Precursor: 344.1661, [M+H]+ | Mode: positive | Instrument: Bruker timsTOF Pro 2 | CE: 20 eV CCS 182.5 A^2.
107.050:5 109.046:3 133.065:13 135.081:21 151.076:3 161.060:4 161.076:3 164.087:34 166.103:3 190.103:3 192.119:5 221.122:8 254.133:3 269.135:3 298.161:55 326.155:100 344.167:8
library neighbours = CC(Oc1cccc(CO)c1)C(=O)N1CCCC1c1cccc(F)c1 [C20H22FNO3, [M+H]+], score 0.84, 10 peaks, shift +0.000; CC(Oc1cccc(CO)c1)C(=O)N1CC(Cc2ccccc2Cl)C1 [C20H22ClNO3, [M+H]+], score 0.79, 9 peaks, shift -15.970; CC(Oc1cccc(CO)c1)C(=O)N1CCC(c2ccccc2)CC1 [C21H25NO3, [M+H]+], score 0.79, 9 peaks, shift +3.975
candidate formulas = C20H22FNO3 (+1.3 ppm), C14H23FN5O2P (+4.3 ppm), C13H27F2N3OS2 (+7.2 ppm), C15H28F3NS2 (-7.9 ppm); 48 CHNOPSFCl formulas within 10 ppm
formula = C20H22FNO3
fragments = 326.155 C20H21FNO2+; 298.161 C19H21FNO+; 164.087 C10H11FN+; 135.081 C9H11O+; 133.065 C9H9O+
diagnostic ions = 109.046 = fluorobenzyl
smiles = CC(Oc1cccc(CO)c1)C(=O)N1CC(Cc2ccccc2F)C1
